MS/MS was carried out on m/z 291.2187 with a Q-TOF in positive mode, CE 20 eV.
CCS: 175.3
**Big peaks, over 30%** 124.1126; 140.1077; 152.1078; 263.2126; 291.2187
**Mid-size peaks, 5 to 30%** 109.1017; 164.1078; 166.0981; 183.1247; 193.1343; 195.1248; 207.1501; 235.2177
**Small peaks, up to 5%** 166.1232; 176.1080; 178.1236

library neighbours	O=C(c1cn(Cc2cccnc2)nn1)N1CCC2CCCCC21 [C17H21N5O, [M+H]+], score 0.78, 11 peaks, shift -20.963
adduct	[M+H]+
formula	C16H26N4O
smiles	CC(C)CCn1cc(C(=O)N2CCC3CCCCC32)nn1
